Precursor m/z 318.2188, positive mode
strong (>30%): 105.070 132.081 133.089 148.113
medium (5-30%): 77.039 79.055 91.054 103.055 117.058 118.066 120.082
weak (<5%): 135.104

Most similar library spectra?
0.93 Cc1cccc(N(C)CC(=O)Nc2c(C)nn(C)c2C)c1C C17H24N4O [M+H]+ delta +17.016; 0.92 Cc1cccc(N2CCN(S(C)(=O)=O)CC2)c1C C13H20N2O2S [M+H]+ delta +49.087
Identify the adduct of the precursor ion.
[M+H]+
Possible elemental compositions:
C15H28FN3O3 (+0.2 ppm), C17H32ClNO2 (-2.0 ppm), C18H27N3O2 (+3.8 ppm), C13H25F2N7 (-7.7 ppm); 13 CHNOPSFCl formulas within 10 ppm
Proposed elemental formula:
C18H27N3O2
Formula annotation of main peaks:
148.113 C10H14N+, 132.081 C9H10N+, 105.070 C8H9+
Class-specific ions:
77.039 = phenyl
Compound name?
N-(1-acetylpiperidin-4-yl)-2-[(2,5-dimethylphenyl)(methyl)amino]acetamide
Elucidated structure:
CC(=O)N1CCC(NC(=O)CN(C)c2cc(C)ccc2C)CC1
Which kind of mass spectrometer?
Bruker timsTOF Pro 2
Energy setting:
60 eV
Collision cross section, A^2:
180.8
